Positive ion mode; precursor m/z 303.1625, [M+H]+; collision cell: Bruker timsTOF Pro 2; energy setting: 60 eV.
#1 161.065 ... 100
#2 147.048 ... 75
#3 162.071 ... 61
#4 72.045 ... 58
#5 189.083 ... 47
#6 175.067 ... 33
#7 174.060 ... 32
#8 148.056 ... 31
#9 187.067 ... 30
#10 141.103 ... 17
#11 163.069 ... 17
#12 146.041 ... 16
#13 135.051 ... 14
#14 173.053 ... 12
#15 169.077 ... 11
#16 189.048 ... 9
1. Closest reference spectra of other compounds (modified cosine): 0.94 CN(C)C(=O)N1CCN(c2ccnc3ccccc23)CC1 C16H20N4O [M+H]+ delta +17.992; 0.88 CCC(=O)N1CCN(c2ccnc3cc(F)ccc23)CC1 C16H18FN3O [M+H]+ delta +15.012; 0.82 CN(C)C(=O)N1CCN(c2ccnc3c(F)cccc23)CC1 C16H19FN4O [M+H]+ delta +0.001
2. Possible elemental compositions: C14H24FN2O2P (-2.4 ppm), C15H24ClFN2O (-3.0 ppm), C16H19FN4O (+3.1 ppm), C13H23FN4OS (-8.1 ppm); 22 CHNOPSFCl formulas within 10 ppm
3. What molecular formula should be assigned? C16H19FN4O
4. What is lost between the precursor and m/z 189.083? C5H10N2O
5. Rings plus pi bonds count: 9
6. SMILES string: CN(C)C(=O)N1CCN(c2ccnc3cc(F)ccc23)CC1
